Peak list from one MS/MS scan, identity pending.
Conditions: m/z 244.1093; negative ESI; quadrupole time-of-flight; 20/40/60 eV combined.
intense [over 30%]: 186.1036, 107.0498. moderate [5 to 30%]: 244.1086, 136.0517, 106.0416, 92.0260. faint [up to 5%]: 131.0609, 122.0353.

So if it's [M-H]-, the molecule itself is 244.1093 + 1.0073 = 245.1166 Da.
Exam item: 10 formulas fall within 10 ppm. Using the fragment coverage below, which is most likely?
C13H15N3O2 +0.6 ppm, 100%
C10H16FN3O3 -4.1 ppm, 99%
C11H20NO3P -6.1 ppm, 97%
C12H20ClNO2 -6.9 ppm, 97%
With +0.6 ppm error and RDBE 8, C13H15N3O2 fits the fragments better than the alternatives.
So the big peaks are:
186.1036 C11H12N3-, loss of C2H2O2
136.0517 C6H6N3O-, loss of C7H8O
122.0353 C5H4N3O-, loss of C8H10O
107.0498 C7H7O-, loss of C6H7N3O
106.0416 C5H4N3-, loss of C8H10O2
92.0260 C4H2N3-, loss of C9H12O2
Assign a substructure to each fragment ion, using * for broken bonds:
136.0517 *CC(=O)Nc1cc(C)n[nH]1
122.0353 *C(=O)Nc1cc(C)n[nH]1
107.0498 *Oc1cccc(C)c1
What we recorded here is N-(3-methyl-1H-pyrazol-5-yl)-2-(3-methylphenoxy)acetamide, with formula C13H15N3O2 and SMILES c1(C)cc(NC(=O)COc2cccc(C)c2)[nH]n1.
